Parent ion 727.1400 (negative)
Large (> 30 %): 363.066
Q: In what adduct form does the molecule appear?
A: [2M-H]-
Q: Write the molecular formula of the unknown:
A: C16H16N2O6S
Q: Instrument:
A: Bruker timsTOF Pro 2
Q: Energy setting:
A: 20 eV
Q: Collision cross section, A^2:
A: 243.6
